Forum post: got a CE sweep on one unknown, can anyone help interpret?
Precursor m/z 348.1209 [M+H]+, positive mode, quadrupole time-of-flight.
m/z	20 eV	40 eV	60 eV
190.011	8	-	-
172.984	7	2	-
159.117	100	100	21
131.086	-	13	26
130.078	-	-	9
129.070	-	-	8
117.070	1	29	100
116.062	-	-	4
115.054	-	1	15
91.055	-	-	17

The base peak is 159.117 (C12H15+) when the collision energy is low and 117.070 (C9H9+) when it is high.
Q: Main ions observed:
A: 159.117 C12H15+, 131.086 C10H11+, 117.070 C9H9+, 115.054 C9H7+, 91.055 C7H7+
Q: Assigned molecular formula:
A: C17H21N3OS2
Q: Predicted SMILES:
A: CC(Sc1nncs1)C(=O)NC(C)c1ccc2c(c1)CCCC2
